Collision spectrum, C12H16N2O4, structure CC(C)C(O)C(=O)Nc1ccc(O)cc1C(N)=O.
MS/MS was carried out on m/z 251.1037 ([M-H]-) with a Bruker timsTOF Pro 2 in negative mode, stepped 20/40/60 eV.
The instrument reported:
107.038	18	C6H5NO-
108.046	13	C6H6NO-
118.030	46	C7H4NO-
132.033	32	C7H4N2O-
133.041	96	C7H5N2O-
151.052	37	C7H7N2O2-
152.035	37
161.036	56	C8H5N2O2-
208.098	3	C11H14NO3-
233.094	100	C12H13N2O3-
251.104	30	C12H15N2O4-
